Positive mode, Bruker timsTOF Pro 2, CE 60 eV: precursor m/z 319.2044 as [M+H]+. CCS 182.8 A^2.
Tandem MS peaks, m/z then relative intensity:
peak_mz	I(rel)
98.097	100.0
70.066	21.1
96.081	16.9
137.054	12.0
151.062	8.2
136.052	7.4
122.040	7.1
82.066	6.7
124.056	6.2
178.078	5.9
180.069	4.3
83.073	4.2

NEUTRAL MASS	318.1968
FRAGMENTS	122.040 C7H5FN+, 98.097 C6H12N+, 96.081 C6H10N+, 82.066 C5H8N+, 70.066 C4H8N+
FORMULA	C16H23FN6
GROUPS	tertiary amine; aniline nitrogen; benzene ring; piperidine; aryl fluoride
SMILES	CC(C)n1nnnc1-c1ccc(NC2CCN(C)CC2)cc1F
